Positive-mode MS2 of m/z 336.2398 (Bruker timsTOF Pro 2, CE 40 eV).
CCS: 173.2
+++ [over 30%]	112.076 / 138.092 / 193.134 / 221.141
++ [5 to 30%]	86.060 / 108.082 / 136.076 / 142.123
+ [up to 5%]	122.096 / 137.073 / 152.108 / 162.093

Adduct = [M+H]+
Neutral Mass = 335.2321
Candidate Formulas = C17H29N5O2 (+1.2 ppm), C17H37NOS2 (+2.6 ppm), C15H34N3O3P (-3.7 ppm), C15H28F3N5 (+8.5 ppm), C17H34FNO2S (+9.2 ppm); 11 CHNOPSFCl formulas within 10 ppm
Formula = C17H29N5O2
Fragments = 221.141 C11H17N4O+; 193.134 C11H17N2O+; 142.123 C8H16NO+; 138.092 C8H12NO+; 136.076 C8H10NO+; 112.076 C6H10NO+; 108.082 C7H10N+; 86.060 C4H8NO+
Smiles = CN(CCN1CCOC(C)(C)C1)C(=O)C1CCc2nnn(C)c2C1
